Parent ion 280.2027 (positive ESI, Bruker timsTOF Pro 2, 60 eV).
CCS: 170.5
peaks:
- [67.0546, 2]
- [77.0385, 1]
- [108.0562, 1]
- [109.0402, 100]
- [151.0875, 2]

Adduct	[M+H]+
Formula	C15H25N3O2
Fragments	109.0402 C5H5N2O+
Smiles	Cc1cc(C(=O)NCC2(CCO)CCC2)nn1C(C)C
Name	N-{[1-(2-hydroxyethyl)cyclobutyl]methyl}-5-methyl-1-(propan-2-yl)-1H-pyrazole-3-carboxamide
